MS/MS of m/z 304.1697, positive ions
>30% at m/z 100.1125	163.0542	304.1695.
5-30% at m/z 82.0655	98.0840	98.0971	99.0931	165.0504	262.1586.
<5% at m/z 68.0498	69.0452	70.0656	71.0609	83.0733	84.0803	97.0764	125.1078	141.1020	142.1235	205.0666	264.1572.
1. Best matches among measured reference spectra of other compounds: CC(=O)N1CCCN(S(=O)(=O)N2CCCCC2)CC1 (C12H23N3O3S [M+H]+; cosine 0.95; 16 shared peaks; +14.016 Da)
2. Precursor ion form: [M+H]+
3. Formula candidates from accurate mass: C13H25N3O3S (+2.5 ppm), C10H24ClF2N5O (-4.4 ppm), C10H23F2N3O5 (+6.1 ppm), C14H26NO4P (+8.2 ppm), C13H22FN3O4 (+9.9 ppm); 19 CHNOPSFCl formulas within 10 ppm
4. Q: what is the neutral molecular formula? C13H25N3O3S
5. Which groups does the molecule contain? amide, sulfonamide, piperidine
6. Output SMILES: CC(=O)N1CCCN(S(=O)(=O)N2CCC(C)CC2)CC1
7. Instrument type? Bruker timsTOF Pro 2
8. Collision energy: stepped 20/40/60 eV
9. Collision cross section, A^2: 166.8
